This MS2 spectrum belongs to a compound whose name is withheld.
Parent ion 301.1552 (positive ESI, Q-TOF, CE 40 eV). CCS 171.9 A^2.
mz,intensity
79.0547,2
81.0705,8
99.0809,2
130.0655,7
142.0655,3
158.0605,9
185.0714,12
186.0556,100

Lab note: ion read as [M+H]+, so M = 301.1552 - 1.0073 = 300.1479 Da.
Mass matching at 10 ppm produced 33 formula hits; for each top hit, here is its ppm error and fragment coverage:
C8H22FN6O3P +1.4 ppm, 93%
C17H20N2O3 +1.8 ppm, 95%
C10H17FN8O2 +6.9 ppm, 86%
Coverage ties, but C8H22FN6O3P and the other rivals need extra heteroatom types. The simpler C17H20N2O3 is right (+1.8 ppm; RDBE 9).
So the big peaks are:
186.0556 C11H8NO2+, loss of C6H13NO
185.0714 C11H9N2O+, loss of C6H12O2
158.0605 C10H8NO+, loss of C7H13NO2
130.0655 C9H8N+, loss of C8H13NO3
81.0705 C6H9+, loss of C11H12N2O3
Substructures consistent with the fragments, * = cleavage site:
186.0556 *C(=O)c1cnc2c(C)cccc2c1O
185.0714 *NC(=O)c1cnc2c(C)cccc2c1*
158.0605 *c1cnc2c(C)cccc2c1O
Result: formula C17H20N2O3, SMILES Cc1cccc2c(O)c(C(=O)NC3CCCOCC3)cnc12
